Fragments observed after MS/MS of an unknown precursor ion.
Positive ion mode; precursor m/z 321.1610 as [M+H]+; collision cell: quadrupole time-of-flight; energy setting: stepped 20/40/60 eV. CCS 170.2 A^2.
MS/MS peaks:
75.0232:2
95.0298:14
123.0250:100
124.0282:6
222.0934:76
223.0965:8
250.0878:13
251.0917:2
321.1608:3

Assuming [M+H]+, subtracting the adduct gives 321.1610 - 1.0073 = 320.1537 Da for the neutral.
Taking C17H21FN2O3 from the 33 candidates at 10 ppm (+0.3 ppm error, RDBE 8).
Fragment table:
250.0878 C13H13FNO3+, loss of pyrrolidine (C4H9N)
222.0934 C12H13FNO2+, loss of C5H9NO
123.0250 C7H4FO+, loss of C10H18N2O2
95.0298 C6H4F+, loss of C11H18N2O3
Which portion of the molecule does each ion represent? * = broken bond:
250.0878 *C(=O)C1CC(OC)CN1C(=O)c1ccccc1F
222.0934 *C1CC(OC)CN1C(=O)c1ccccc1F
123.0250 *C(=O)c1ccccc1F
95.0298 *c1ccccc1F
Match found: C17H21FN2O3 / COC1CC(C(=O)N2CCCC2)N(C(=O)c2ccccc2F)C1
